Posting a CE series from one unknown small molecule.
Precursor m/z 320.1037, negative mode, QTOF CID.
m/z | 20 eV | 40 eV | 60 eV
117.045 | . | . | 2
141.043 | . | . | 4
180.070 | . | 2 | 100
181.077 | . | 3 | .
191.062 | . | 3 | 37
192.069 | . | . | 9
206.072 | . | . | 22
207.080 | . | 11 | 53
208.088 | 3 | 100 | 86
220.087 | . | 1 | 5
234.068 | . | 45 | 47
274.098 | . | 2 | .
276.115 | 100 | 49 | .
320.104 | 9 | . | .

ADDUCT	[M-H]-
FRAGMENTS	276.115 C17H14N3O-, 234.068 C14H8N3O-, 208.088 C13H10N3-, 206.072 C13H8N3-, 191.062 C13H7N2-
FORMULA	C18H15N3O3
SMILES	c1ccc2nc(-c3cccc(NC(=O)C4(C(=O)O)CC4)c3)[nH]c2c1
